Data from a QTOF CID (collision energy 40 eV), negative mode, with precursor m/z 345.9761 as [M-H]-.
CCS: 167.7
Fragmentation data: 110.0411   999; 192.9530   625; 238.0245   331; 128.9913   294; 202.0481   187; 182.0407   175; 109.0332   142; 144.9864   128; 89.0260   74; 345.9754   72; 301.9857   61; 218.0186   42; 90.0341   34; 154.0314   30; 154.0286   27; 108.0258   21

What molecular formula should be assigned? C13H8ClF2NO4S. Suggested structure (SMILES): O=C(O)c1cc(NS(=O)(=O)c2cc(F)cc(Cl)c2)ccc1F. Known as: 5-(3-chloro-5-fluorobenzenesulfonamido)-2-fluorobenzoic acid.
